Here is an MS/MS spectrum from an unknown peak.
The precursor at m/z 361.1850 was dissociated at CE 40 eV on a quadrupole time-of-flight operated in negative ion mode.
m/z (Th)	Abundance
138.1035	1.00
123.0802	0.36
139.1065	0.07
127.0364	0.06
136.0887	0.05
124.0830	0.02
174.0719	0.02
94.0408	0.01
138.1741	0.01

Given [M-H]-, one obtains M = 361.1850 + 1.0073 = 362.1923 Da.
Accurate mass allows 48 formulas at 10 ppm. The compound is C19H24F2N4O (+1.3 ppm, 9 rings plus double bonds).
What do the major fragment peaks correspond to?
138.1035 C7H12N3-, loss of C12H11F2NO
127.0364 C7H5F2-, loss of C12H18N4O
For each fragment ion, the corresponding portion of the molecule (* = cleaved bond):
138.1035 *Nc1cc(CCC)nn1C
127.0364 *C(*)c1cc(F)ccc1F
Everything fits CCCc1cc(NC(=O)N2CCCC(c3cc(F)ccc3F)C2)n(C)n1, a C19H24F2N4O molecule.
